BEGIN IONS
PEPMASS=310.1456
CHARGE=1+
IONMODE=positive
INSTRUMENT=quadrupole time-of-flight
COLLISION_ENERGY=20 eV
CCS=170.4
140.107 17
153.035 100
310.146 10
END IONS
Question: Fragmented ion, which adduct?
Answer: [M+H]+
Question: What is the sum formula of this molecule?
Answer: C16H20FNO4
Question: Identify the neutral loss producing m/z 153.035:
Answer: C8H15NO2
Question: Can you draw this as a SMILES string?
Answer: C1CCCC(CCC(=O)O)N1C(=O)c1ccc(OC)c(F)c1
